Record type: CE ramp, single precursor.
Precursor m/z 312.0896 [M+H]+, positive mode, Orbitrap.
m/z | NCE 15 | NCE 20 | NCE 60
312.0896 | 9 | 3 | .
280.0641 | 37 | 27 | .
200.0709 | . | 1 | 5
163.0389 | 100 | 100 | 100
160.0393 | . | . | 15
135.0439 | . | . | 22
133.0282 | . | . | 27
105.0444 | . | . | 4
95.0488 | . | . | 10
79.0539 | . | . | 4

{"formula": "C14H17NO5S", "smiles": "COC(=O)c1ccccc1C(=O)N1CCC(S(C)(=O)=O)C1"}
